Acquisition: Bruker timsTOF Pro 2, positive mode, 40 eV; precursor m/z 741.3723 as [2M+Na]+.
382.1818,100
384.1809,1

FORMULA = C21H29NO2S
FRAGMENTS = 382.1818 C21H29NNaO2S+
RDBE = 8
